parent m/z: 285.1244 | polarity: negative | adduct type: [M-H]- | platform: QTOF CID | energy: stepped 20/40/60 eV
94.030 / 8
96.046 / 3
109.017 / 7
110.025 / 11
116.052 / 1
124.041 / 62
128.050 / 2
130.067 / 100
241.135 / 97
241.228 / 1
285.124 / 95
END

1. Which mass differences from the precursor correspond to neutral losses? CO2 (carbon dioxide) to 241.135
2. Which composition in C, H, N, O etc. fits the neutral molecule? C16H18N2O3
3. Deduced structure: Cn1c(C(=O)N2CCCC(C(=O)O)C2)cc2ccccc21
